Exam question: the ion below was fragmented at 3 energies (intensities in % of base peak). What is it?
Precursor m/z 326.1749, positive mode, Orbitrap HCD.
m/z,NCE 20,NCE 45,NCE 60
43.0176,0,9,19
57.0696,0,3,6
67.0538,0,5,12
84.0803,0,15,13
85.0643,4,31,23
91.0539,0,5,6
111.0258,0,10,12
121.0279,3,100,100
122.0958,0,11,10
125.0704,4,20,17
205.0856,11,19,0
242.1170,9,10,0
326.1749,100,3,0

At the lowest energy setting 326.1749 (C20H24NO3+) is the base peak; at the highest, 121.0279 (C7H5O2+) is.
Which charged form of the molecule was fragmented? [M+H]+. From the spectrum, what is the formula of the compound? C20H23NO3. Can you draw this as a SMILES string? Cc1cccc(C)c1NC(=O)c1ccc(OCC2CCCO2)cc1.
